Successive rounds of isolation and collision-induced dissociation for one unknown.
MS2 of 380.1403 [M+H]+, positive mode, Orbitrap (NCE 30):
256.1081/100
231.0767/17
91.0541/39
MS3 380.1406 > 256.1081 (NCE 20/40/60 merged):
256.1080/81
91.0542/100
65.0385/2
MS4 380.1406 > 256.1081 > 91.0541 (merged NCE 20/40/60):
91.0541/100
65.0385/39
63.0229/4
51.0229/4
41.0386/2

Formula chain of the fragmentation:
C21H19FN3O3+ -(C7H5FO)-> C14H14N3O2+ -(C7H7N3O2)-> C7H7+
Question: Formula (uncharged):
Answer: C21H18FN3O3
Question: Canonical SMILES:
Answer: O=C(c1cnc(OCc2ccccc2)cn1)N1CCOc2cccc(F)c2C1
